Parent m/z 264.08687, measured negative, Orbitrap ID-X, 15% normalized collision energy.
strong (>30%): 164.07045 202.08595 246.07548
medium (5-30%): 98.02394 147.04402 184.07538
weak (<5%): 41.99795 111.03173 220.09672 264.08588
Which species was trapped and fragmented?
[M-H]-
Monoisotopic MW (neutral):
265.0950
Possible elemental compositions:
C8H16ClN5O3 (-0.1 ppm), C8H15F4NO4 (+1.6 ppm), C13H15NO5 (-3.3 ppm), C9H11F4N5 (-3.4 ppm); 7 CHNOPSFCl formulas within 5 ppm
Deduce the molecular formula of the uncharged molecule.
C13H15NO5
Parent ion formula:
C13H14NO5-
For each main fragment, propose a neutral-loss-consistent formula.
246.07548 C13H12NO4-; 202.08595 C12H12NO2-; 164.07045 C9H10NO2-
Which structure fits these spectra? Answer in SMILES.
O=C(O)CCC(=O)NC(Cc1ccccc1)C(=O)O
Name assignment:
Succinic acid L-phenylalanine
